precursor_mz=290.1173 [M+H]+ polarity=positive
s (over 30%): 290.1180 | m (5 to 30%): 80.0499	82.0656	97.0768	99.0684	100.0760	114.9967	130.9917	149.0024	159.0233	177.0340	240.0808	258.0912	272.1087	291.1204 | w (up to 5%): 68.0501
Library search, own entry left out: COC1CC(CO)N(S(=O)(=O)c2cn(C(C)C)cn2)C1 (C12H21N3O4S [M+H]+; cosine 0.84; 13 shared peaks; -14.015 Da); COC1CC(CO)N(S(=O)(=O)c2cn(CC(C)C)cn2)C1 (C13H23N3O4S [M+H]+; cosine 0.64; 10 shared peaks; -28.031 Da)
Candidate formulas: C9H13F2N7O2 (+0.5 ppm), C11H19N3O4S (+1.4 ppm), C16H16FNO3 (-4.8 ppm), C9H22ClFN3O2P (-7.6 ppm); 37 CHNOPSFCl formulas within 10 ppm
From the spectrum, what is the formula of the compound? C11H19N3O4S
Determine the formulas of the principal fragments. 258.0912 C10H16N3O3S+, 130.9917 C3H3N2O2S+, 97.0768 C5H9N2+
In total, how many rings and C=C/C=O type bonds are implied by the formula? 4
Can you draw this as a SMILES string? CCn1nccc1S(=O)(=O)N1CC(OC)CC1CO
Instrument: Bruker timsTOF Pro 2
Collision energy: stepped 20/40/60 eV
CCS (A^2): 160.8
